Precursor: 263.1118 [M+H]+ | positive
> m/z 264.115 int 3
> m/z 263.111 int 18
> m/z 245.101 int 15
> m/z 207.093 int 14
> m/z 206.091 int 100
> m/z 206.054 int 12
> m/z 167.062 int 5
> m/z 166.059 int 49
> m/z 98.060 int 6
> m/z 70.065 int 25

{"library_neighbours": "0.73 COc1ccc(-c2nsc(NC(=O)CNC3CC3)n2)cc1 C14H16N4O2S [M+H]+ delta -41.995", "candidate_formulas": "C10H13F3N4O (+1.4 ppm), C8H10N10O (+2.4 ppm), C12H19FO3S (+2.4 ppm), C9H18ClF3N2O (-5.5 ppm); 16 CHNOPSFCl formulas within 10 ppm", "formula": "C10H13F3N4O", "fragments": "245.101 C10H12F3N4+, 166.059 C5H7F3N3+, 70.065 C4H8N+", "neutral_losses": "H2O (water) to 245.101", "smiles": "O=C(CNC1CC1)Nc1ccn(CC(F)(F)F)n1", "instrument": "Bruker timsTOF Pro 2", "collision_energy": "20 eV", "ccs": "153.5"}
